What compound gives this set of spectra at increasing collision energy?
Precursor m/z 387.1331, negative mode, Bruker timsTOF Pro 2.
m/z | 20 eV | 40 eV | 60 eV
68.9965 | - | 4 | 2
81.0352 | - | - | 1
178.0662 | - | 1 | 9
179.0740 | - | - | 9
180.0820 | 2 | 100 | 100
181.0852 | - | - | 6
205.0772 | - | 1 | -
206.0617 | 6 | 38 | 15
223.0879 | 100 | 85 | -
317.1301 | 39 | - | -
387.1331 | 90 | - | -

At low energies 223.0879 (C14H11N2O-) dominates the spectrum; 180.0820 (C13H10N-) does so at high energies.
{"adduct": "[M-H]-", "fragments": "317.1301 C20H17N2O2-; 223.0879 C14H11N2O-; 206.0617 C14H8NO-; 180.0820 C13H10N-", "formula": "C21H19F3N2O2", "smiles": "O=C(Cc1cccc2c1[nH]c1ccccc12)N1CC2CC1CC2(O)C(F)(F)F"}
